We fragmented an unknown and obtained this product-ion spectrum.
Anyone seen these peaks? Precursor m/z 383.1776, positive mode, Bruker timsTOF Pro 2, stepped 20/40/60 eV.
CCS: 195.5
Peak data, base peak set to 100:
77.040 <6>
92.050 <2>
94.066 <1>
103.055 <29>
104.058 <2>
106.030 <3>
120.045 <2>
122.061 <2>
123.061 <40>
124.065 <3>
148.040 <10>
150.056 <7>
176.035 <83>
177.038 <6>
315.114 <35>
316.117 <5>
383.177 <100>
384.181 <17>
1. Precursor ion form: [M+H]+
2. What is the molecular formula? C22H23FN2O3
3. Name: N-cyclopentyl-N-[2-(4-fluorophenyl)ethyl]-3-oxo-3,4-dihydro-2H-1,4-benzoxazine-7-carboxamide
4. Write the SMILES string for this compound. O=C1COc2cc(C(=O)N(CCc3ccc(F)cc3)C3CCCC3)ccc2N1
